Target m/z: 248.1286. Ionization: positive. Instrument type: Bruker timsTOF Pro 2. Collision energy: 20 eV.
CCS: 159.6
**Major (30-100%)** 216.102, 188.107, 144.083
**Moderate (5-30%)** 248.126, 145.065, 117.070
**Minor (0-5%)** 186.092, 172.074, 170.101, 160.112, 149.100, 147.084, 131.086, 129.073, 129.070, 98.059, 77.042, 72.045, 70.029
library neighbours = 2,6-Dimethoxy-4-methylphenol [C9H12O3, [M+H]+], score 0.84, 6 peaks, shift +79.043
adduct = [M+H-CH3OH]+
formula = C15H21NO4
precursor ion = C14H18NO3+
fragments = 216.102 C13H14NO2+; 188.107 C12H14NO+; 145.065 C10H9O+; 144.083 C10H10N+; 117.070 C9H9+
smiles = COC(OC)C(=O)N1CCOC(C)(c2ccccc2)C1
